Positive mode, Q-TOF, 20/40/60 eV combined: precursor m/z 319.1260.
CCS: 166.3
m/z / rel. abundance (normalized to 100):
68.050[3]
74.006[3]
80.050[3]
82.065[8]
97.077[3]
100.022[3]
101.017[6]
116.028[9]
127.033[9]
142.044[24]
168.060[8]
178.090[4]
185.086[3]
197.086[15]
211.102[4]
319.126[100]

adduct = [M+H]+
formula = C12H22N4O2S2
smiles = CCCS(=O)(=O)CCN1CCN(c2nc(C)ns2)CC1
